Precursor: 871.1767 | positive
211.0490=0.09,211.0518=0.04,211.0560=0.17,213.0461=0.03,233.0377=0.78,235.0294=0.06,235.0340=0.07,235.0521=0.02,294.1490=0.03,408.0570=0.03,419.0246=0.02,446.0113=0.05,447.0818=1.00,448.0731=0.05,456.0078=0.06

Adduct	[2M+Na]+
Formula	C17H15F3N6O2S
Precursor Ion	C34H30F6N12NaO4S2+
Groups	aniline nitrogen, sulfonamide, benzene ring, trifluoromethyl
Smiles	NS(=O)(=O)c1ccc2c(c1)CCN2Cc1nnnn1-c1ccc(C(F)(F)F)cc1
Instrument	Bruker timsTOF Pro 2
Collision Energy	20/40/60 eV combined
Ccs	280.6
